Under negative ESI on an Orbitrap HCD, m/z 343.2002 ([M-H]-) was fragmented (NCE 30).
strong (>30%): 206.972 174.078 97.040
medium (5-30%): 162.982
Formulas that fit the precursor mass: C18H27F3N2O (-0.2 ppm), C16H24N8O (+0.5 ppm), C13H25FN8O2 (-2.8 ppm), C11H24F4N8 (+4.3 ppm), C15H29ClN6O (-4.8 ppm); 12 CHNOPSFCl formulas within 5 ppm. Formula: C16H24N8O. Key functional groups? amide; tertiary amine; piperidine; imidazole. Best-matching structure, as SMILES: Cc1nc(C2CCN(C)CC2)c2n1CCN(C(=O)Cn1cnnn1)C2.
